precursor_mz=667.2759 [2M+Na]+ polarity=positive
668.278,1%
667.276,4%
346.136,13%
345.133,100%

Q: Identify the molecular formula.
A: C18H18N4O2
Q: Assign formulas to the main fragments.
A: 345.133 C18H18N4NaO2+
Q: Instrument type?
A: Bruker timsTOF Pro 2
Q: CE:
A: 20 eV
Q: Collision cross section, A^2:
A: 247.8
